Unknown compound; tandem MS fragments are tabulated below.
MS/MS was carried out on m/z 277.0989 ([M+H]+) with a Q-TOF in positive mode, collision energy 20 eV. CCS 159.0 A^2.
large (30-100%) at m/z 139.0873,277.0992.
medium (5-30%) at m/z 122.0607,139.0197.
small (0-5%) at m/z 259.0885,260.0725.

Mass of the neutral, [M+H]+ basis: 277.0989 - 1.0073 = 276.0916 Da
Against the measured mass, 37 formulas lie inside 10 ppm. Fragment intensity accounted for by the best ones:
C11H14F2N2O4 -2.0 ppm, 100%
C14H13FN2O3 +2.2 ppm, 100%
C14H16N2O2S -5.9 ppm, 100%
C17H12N2O2 +6.3 ppm, 100%
In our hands C14H13FN2O3 and C17H12N2O2 covered the product ions equally; we went with C14H13FN2O3 (+2.2 ppm, RDBE 9).
With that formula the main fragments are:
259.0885 C14H12FN2O2+, loss of water (H2O)
139.0197 C7H4FO2+, loss of C7H10N2O
Bond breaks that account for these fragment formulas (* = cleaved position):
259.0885 *c1cccc(F)c1C(=O)NCc1cccc(OC)n1
139.0197 *C(=O)c1c(O)cccc1F
With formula C14H13FN2O3, the structure that explains the spectrum is COc1cccc(CNC(=O)c2c(O)cccc2F)n1.
